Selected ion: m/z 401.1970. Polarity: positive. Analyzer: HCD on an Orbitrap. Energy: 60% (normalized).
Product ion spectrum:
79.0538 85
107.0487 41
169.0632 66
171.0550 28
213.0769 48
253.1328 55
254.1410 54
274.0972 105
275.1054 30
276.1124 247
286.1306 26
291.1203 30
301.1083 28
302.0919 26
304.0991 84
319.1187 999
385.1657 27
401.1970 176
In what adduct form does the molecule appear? [M+H]+. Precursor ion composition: C24H25N4O2+. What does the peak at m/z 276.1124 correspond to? C17H14N3O+. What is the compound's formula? C24H24N4O2. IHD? 15. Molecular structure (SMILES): Cc1ccc(-n2[nH]c3c(cnc4ccc(C(=O)NC5CCCCC5)cc43)c2=O)cc1.
